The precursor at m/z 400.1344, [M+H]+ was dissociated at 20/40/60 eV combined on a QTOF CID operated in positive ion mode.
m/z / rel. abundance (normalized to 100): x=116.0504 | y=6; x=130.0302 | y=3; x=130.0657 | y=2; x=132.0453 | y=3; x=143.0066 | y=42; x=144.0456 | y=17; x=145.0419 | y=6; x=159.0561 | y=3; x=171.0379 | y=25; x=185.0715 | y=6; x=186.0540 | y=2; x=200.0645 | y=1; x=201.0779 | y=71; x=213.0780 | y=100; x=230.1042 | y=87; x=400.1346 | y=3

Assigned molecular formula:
C20H19ClFN5O
Which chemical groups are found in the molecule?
secondary amine; benzene ring; pyrimidine; aryl fluoride; aryl chloride
Enter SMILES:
Cn1c(=O)c2ccccc2n2c(CNC(C)(C)c3cccc(Cl)c3F)nnc12
